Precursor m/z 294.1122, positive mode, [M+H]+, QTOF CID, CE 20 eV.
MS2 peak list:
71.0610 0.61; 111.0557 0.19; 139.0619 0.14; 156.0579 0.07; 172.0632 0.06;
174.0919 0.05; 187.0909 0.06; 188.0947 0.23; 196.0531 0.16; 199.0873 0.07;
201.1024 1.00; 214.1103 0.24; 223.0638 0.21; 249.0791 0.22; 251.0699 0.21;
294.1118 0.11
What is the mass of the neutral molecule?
293.1043
Ion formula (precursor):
C13H17ClN5O+
Write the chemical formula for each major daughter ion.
251.0699 C11H12ClN4O+; 156.0579 C8H11ClN+; 139.0619 C5H7N4O+
Propose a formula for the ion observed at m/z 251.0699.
C11H12ClN4O+
m/z 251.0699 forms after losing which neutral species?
C2H5N
Determine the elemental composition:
C13H16ClN5O
What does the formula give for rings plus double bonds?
8
Which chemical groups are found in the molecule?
amide, primary amine, benzene ring, aryl chloride
Deduced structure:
CCN(C(=O)c1cn(CCN)nn1)c1cccc(Cl)c1
